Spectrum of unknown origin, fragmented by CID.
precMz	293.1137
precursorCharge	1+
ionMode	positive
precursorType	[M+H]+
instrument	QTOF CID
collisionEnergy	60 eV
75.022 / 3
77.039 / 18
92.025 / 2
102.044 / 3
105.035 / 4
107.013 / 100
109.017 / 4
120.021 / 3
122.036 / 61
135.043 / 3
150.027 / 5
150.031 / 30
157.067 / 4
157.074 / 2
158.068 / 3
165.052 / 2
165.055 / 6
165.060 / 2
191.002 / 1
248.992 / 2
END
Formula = C14H16N2O5
Smiles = COc1cccc(OC)c1C(=O)NC1CCC(=O)NC1=O
Name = N-(2,6-dioxopiperidin-3-yl)-2,6-dimethoxybenzamide
